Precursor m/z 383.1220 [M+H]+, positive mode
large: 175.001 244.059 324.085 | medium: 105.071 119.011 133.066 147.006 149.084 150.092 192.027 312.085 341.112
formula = C18H17F3N2O4
groups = amide, phenol, benzene ring, pyrrolidine, furan, aryl fluoride
smiles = CC(=O)NCc1ccc(C2CCCN2C(=O)c2cc(F)c(F)c(O)c2F)o1
name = N-({5-[1-(2,4,5-trifluoro-3-hydroxybenzoyl)pyrrolidin-2-yl]furan-2-yl}methyl)acetamide
instrument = Bruker timsTOF Pro 2
collision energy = stepped 20/40/60 eV
ccs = 178.7
